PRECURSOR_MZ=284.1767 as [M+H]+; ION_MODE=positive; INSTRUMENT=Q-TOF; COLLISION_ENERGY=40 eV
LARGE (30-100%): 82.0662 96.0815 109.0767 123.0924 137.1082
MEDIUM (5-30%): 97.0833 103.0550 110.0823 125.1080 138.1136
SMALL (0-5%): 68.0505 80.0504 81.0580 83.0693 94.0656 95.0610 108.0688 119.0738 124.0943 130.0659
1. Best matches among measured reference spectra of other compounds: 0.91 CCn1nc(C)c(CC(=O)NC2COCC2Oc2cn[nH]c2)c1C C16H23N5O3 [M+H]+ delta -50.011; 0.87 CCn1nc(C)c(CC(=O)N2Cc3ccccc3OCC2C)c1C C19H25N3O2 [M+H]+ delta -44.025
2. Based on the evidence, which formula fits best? C17H21N3O
3. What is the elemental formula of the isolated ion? C17H22N3O+
4. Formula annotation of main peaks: 137.1082 C8H13N2+, 125.1080 C7H13N2+, 123.0924 C7H11N2+, 109.0767 C6H9N2+, 103.0550 C8H7+
5. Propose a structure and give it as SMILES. c1(C)nn(CC)c(C)c1CNC(=O)C1Cc2ccccc21
